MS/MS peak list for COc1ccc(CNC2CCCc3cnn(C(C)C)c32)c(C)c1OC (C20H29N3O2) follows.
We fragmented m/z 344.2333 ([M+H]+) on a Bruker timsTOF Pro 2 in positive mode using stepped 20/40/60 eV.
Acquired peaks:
Mass	RA
165.092	100.0
163.124	12.0
150.068	10.9
121.077	9.0
105.071	6.3
121.065	5.7
107.050	5.6
149.061	5.4
